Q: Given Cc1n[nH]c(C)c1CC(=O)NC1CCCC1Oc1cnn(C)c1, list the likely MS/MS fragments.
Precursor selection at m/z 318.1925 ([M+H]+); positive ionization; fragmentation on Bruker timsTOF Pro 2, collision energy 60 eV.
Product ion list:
mz,intensity,formula
67.0549,42,C5H7+
68.0501,96,C4H6N+
69.0577,64,C4H7N+
84.0815,319,C5H10N+
99.0559,146,C4H7N2O+
109.0765,999,C6H9N2+
137.0718,47,C7H9N2O+
Ion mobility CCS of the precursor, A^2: 171.4
